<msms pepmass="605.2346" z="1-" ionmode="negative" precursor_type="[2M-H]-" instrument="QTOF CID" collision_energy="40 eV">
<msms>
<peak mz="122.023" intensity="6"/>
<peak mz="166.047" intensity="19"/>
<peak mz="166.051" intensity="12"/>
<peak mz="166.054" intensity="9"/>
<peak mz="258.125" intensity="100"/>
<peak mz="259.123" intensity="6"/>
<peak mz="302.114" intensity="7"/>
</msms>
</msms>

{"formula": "C15H17N3O4", "smiles": "C(C(=O)N1CCc2occc2C1C(=O)O)c1cn(C)nc1C"}
